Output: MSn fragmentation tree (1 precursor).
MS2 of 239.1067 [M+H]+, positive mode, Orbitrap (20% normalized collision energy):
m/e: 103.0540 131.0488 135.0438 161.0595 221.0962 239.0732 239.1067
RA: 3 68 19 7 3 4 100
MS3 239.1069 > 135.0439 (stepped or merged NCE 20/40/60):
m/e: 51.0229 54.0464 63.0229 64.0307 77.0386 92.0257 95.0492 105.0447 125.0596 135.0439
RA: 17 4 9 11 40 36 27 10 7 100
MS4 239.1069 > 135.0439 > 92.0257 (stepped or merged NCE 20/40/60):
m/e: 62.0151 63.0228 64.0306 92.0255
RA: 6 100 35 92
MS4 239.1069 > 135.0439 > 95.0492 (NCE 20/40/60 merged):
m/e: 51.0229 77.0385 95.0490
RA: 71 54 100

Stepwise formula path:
C16H15O2+ -(C8H8)-> C8H7O2+ -(C2H3O)-> C6H4O+
C16H15O2+ -(C8H8)-> C8H7O2+ -(C2O)-> C6H7O+
Q: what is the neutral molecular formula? C16H14O2
What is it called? 4'-Methoxychalcone
Deduced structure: COc1ccc(C(=O)C=Cc2ccccc2)cc1
